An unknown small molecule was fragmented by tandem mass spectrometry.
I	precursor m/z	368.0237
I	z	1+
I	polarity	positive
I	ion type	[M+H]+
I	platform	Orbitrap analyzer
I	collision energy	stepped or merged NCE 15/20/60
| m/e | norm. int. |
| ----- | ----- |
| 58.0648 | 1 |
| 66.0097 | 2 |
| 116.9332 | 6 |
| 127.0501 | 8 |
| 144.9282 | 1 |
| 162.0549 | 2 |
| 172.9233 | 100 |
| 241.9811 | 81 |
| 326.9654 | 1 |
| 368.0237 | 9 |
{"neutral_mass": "367.0168", "precursor_ion": "C14H15BrN3O4+", "formula": "C14H14BrN3O4", "smiles": "O=C(c1ccc(Br)o1)N1CCC(Oc2nccnc2OC)C1"}
